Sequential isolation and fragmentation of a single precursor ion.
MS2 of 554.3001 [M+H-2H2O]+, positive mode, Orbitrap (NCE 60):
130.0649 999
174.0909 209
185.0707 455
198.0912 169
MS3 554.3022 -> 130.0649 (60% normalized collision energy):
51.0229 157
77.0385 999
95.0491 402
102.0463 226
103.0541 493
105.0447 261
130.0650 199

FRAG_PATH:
C34H40N3O4+ -(C25H32N2O4)-> C9H8N+
FORMULA: C34H43N3O6
CLASS: Indoles
SMILES: CC(=O)NC1CC(=O)C23C(=O)NC(Cc4c[nH]c5ccccc45)C2C(C)=C(C)C(O)C3C=CCC(C)C=C(C)C(O)C1O
